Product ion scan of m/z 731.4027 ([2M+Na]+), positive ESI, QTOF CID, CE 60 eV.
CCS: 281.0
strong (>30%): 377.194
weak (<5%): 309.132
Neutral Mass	354.2056
Formula	C20H26N4O2
Groups	amide; benzene ring; pyrazole
Smiles	Cc1c(C(=O)Nc2ccccc2C(=O)NC(C)C)cnn1C1CCCC1
